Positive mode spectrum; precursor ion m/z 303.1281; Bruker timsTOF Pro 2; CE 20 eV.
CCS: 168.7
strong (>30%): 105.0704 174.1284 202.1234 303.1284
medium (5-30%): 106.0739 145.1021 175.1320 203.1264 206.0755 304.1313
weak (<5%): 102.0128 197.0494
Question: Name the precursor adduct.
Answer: [M+H]+
Question: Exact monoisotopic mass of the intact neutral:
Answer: 302.1201
Question: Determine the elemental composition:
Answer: C15H18N4OS
Question: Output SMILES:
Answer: Cc1cccc(CN(CC(=O)Nc2nncs2)C2CC2)c1
Question: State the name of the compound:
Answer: 2-{cyclopropyl[(3-methylphenyl)methyl]amino}-N-(1,3,4-thiadiazol-2-yl)acetamide
